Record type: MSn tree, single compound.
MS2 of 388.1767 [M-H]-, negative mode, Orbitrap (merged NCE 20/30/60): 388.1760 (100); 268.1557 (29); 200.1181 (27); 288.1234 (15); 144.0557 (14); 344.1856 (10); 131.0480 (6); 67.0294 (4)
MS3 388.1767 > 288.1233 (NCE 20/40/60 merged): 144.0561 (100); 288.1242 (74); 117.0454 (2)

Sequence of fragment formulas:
C22H22N5O2- -(C5H8O2)-> C17H14N5-
1. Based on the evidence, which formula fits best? C22H23N5O2
2. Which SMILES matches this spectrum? O=C(O)c1cccc(Nc2ccnc(Nc3ccc(N4CCCCC4)cc3)n2)c1
